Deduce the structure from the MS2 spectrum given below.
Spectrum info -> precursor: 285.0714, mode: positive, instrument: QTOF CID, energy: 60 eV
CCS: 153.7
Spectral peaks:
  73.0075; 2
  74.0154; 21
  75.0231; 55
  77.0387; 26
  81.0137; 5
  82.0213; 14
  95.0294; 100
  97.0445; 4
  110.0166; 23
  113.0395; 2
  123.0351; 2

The [M+H]+ assignment implies a neutral mass of 285.0714 - 1.0073 = 284.0641 Da.
Accurate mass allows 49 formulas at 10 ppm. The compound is C12H13FN2O3S (+3.6 ppm, 7 rings plus double bonds).
Explaining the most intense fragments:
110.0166 C6H3FO+, loss of C6H11N2O2S
95.0294 C6H4F+, loss of C6H10N2O3S
77.0387 C6H5+, loss of C6H9FN2O3S; phenyl
75.0231 C6H3+, loss of C6H11FN2O3S
74.0154 C6H2+, loss of C6H12FN2O3S
The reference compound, COc1ccc(F)cc1S(=O)(=O)n1nc(C)cc1C, has the formula C12H13FN2O3S.
